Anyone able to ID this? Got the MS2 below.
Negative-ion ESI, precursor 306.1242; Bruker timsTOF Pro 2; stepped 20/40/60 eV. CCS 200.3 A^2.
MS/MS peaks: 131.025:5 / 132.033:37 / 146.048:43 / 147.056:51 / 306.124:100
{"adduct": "[M-H]-", "formula": "C18H17N3O2", "smiles": "Cn1c(=O)[nH]c2ccc(C(=O)NCC3Cc4ccccc43)cc21"}
